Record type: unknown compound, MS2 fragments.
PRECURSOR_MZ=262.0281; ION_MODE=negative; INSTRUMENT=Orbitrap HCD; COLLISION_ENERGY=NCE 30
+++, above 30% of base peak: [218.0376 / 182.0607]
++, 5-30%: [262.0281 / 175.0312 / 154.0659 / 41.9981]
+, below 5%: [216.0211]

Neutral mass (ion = [M-H]-): 262.0281 + 1.0073 = 263.0354 Da.
Formula: C13H10ClNO3, +1.7 ppm, RDBE 9 (one of 17 candidates at 5 ppm).
How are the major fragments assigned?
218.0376 C12H9ClNO-, loss of carbon dioxide (CO2)
216.0211 C12H7ClNO-, loss of formic acid (or H2O + CO) (CH2O2)
182.0607 C12H8NO-, loss of CHClO2
154.0659 C11H8N-, loss of C2HClO3
41.9981 CNO-, loss of C12H9ClO2; cyanate
Everything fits O=C(O)c1ccc(=O)n(Cc2ccccc2Cl)c1, a C13H10ClNO3 molecule.
